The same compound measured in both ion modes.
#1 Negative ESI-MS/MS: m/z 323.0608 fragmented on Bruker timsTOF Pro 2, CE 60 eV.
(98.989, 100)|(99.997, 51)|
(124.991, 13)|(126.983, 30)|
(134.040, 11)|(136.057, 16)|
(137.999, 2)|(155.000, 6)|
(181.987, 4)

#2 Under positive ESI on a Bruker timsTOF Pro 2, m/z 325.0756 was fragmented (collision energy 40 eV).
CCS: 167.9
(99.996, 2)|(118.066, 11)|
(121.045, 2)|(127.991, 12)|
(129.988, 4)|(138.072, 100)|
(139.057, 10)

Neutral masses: 324.0681 from 323.0608 as [M-H]-, 324.0683 from 325.0756 as [M+H]+.
{"formula": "C15H14ClFN2O3", "fragments": "from the [M+H]+ precursor, 139.057 C8H8FO+; 138.072 C8H9FN+", "smiles": "COC(=O)C(Cc1ccc(F)cc1)NC(=O)c1cc(Cl)c[nH]1"}
